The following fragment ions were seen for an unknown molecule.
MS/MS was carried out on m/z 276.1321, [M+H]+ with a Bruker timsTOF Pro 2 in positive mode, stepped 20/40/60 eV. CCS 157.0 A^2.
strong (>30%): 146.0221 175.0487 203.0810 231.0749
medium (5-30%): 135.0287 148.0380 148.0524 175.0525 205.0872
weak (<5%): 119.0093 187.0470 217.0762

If [M+H]+ is correct, the neutral compound is 276.1321 - 1.0073 = 275.1248 Da.
Within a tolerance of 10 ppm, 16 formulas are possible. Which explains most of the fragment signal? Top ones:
C12H16F3N3O +1.0 ppm, 89%
C10H13N9O +1.9 ppm, 91%
C10H21N5S2 +3.6 ppm, 86%
C7H19F2N5O2S +7.5 ppm, 90%
Tie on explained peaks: C12H16F3N3O vs C10H13N9O. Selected C12H16F3N3O at +1.0 ppm, RDBE 5.
Fragment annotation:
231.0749 C10H10F3N2O+, loss of dimethylamine or ethylamine (C2H7N)
203.0810 C9H10F3N2+, loss of C3H7NO
187.0470 C8H6F3N2+, loss of C4H11NO
175.0487 C7H6F3N2+, loss of C5H11NO
148.0380 C6H5F3N+, loss of C6H12N2O
146.0221 C6H3F3N+, loss of C6H14N2O
Answer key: N-ethyl-2-{ethyl[4-(trifluoromethyl)pyridin-2-yl]amino}acetamide (C12H16F3N3O); SMILES CCNC(=O)CN(CC)c1cc(C(F)(F)F)ccn1
